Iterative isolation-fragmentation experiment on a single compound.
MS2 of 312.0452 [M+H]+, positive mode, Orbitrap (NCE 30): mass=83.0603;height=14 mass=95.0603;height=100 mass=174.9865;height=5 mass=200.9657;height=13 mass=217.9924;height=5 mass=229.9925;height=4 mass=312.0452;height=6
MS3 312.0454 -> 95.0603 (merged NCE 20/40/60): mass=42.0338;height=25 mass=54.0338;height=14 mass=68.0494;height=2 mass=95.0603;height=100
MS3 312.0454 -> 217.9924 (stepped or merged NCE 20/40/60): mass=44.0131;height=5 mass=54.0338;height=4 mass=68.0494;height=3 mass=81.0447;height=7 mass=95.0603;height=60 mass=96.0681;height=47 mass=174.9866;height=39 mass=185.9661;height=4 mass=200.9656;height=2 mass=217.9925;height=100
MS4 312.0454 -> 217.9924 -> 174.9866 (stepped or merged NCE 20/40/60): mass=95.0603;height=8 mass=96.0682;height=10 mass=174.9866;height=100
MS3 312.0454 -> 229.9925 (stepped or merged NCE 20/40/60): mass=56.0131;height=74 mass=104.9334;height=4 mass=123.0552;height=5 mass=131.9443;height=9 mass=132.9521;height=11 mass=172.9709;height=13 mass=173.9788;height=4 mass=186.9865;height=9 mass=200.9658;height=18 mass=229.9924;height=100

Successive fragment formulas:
C11H15BrN5O+ -(C6H8BrN3O)-> C5H7N2+
C11H15BrN5O+ -(C5H6N2)-> C6H9BrN3O+ -(CHNO)-> C5H8BrN2+
C11H15BrN5O+ -(C4H6N2)-> C7H9BrN3O+
Question: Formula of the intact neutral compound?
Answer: C11H14BrN5O
Question: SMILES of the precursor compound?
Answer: Cc1nn(C)c(C(=O)NCc2cnn(C)c2)c1Br
Question: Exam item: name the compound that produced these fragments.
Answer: 4-bromo-1,3-dimethyl-N-[(1-methyl-1H-pyrazol-4-yl)methyl]-1H-pyrazole-5-carboxamide
